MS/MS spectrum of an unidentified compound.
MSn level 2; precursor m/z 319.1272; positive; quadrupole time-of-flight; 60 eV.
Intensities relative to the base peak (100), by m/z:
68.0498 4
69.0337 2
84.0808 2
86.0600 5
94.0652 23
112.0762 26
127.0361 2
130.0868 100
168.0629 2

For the [M+H]+ case the neutral comes to 319.1272 - 1.0073 = 318.1199 Da.
Of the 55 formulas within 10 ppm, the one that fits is C14H17F3N2O3 (+2.5 ppm, RDBE 6).
Can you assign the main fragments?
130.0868 C6H12NO2+, loss of C8H6F3NO
112.0762 C6H10NO+, loss of C8H8F3NO2
94.0652 C6H8N+, loss of C8H10F3NO3
86.0600 C4H8NO+, loss of C10H10F3NO2
68.0498 C4H6N+, loss of C10H12F3NO3
Product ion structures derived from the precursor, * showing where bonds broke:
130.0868 *C(C)N1CC(O)C(O)C1
94.0652 *Nc1ccccc1*
Hence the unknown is CC(C(=O)Nc1ccccc1C(F)(F)F)N1CC(O)C(O)C1, corresponding to C14H17F3N2O3.
